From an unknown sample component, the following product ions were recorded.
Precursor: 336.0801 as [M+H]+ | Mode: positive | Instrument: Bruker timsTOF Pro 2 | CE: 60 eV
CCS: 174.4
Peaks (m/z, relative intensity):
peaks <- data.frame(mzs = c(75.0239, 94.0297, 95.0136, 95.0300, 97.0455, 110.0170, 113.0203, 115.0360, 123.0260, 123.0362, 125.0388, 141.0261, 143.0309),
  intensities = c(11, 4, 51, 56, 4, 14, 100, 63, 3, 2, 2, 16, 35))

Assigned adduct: [M+H]+. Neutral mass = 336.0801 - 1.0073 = 335.0728 Da.
89 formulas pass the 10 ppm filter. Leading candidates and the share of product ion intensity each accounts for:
C9H15FN7O2PS -0.4 ppm, 100%
C15H11F2N3O4 +3.2 ppm, 100%
C15H14FN3O3S -3.5 ppm, 100%
C13H13F4N3OS +3.8 ppm, 100%
Candidate C15H11F2N3O4 preferred (+3.2 ppm, RDBE 11); candidates such as C15H14FN3O3S achieve the same coverage only with more heteroatom kinds.
Product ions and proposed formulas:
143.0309 C7H5F2O+, loss of C8H7N3O3
115.0360 C6H5F2+, loss of C9H7N3O4
113.0203 C6H3F2+, loss of C9H9N3O4
Substructure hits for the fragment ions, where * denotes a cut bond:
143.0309 *COc1ccc(F)cc1F
115.0360 *c1ccc(F)cc1F
113.0203 *c1ccc(F)cc1F
Pretty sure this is Fc1cc(F)ccc1OCC(=O)NCc1noc(-c2ccco2)n1 - formula checks out as C15H11F2N3O4.
